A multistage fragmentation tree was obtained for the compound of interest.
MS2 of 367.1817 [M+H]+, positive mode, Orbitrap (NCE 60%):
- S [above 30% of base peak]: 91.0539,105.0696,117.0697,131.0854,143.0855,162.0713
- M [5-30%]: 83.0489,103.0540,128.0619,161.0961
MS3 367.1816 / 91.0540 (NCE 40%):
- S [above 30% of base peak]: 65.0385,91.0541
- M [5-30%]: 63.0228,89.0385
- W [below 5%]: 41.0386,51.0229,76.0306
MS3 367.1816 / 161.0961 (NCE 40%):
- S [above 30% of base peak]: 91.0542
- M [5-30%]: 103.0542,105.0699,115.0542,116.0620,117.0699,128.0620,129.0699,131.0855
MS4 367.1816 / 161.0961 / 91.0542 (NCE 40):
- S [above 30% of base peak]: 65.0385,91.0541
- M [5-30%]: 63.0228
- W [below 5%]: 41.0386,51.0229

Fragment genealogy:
C22H24FN2O2+, minus C15H17FN2O2 gives C7H7+
C22H24FN2O2+, minus C11H11FN2O gives C11H13O+, minus C4H6O gives C7H7+
Based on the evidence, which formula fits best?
C22H23FN2O2
What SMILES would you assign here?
O=C(NCCc1c[nH]c2ccc(F)cc12)C1(c2ccccc2)CCOCC1
